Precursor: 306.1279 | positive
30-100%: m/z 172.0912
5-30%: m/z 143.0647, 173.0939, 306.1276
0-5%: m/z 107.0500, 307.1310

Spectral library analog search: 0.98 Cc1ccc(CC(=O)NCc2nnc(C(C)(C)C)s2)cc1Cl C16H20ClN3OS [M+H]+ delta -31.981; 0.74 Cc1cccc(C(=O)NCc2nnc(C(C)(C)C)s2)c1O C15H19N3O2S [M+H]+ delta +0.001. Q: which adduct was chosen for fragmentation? [M+H]+. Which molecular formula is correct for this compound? C15H19N3O2S. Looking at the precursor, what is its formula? C15H20N3O2S+. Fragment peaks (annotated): 172.0912 C7H14N3S+; 143.0647 C6H11N2S+; 107.0500 C7H7O+. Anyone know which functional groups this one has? amide, phenol, benzene ring. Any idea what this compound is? N-[(5-tert-butyl-1,3,4-thiadiazol-2-yl)methyl]-2-(3-hydroxyphenyl)acetamide. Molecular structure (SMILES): CC(C)(C)c1nnc(CNC(=O)Cc2cccc(O)c2)s1. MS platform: Bruker timsTOF Pro 2. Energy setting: 20 eV. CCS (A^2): 176.9.
